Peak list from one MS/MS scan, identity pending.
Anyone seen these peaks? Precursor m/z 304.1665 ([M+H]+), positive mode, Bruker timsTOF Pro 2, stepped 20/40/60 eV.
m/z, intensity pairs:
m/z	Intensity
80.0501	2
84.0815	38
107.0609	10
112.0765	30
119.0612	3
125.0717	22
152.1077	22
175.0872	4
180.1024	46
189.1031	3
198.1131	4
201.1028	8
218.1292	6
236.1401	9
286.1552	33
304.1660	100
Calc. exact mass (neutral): 303.1583
Formula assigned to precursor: C16H22N3O3+
Which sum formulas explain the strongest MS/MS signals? 286.1552 C16H20N3O2+, 236.1401 C12H18N3O2+, 180.1024 C10H14NO2+, 152.1077 C9H14NO+, 125.0717 C6H9N2O+, 112.0765 C6H10NO+, 107.0609 C6H7N2+, 84.0815 C5H10N+
What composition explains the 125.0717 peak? C6H9N2O+
Neutral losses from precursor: H2O (water) to 286.1552
Telltale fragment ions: 84.0815 = tetrahydropyridinium (piperidine type)
Which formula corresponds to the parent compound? C16H21N3O3
Title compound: 1-cyclopropanecarbonyl-N-[4-(hydroxymethyl)pyridin-3-yl]piperidine-3-carboxamide
Structure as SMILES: O=C(Nc1cnccc1CO)C1CCCN(C(=O)C2CC2)C1
